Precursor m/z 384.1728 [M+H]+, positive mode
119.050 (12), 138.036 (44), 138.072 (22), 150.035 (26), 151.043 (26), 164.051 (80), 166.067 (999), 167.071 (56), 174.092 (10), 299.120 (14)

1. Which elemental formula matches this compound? C21H22FN3O3
2. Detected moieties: amide; aniline nitrogen; benzene ring; aryl fluoride
3. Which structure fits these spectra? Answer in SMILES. O=C(CN1CCOc2cccc(F)c21)NCc1cccc(C(=O)NC2CC2)c1
4. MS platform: Bruker timsTOF Pro 2
5. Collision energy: 40 eV
6. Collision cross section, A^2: 186.4
